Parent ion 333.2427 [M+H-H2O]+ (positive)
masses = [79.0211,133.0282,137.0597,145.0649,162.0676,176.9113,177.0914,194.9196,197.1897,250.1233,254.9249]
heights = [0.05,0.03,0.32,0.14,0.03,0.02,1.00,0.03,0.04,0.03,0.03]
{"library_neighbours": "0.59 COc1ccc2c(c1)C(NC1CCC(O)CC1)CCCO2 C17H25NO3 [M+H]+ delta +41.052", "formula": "C21H34O4", "class": "Benzenoids > Phenols > Methoxyphenols", "np_class": "Polyketides / Aromatic polyketides / Catechols with side chains", "name": "10-Gingerol", "smiles": "CCCCCCCCCC(O)CC(=O)CCc1ccc(O)c(OC)c1", "main_genus": "Zingiber", "instrument": "Orbitrap ID-X", "collision_energy": "20% (normalized)"}
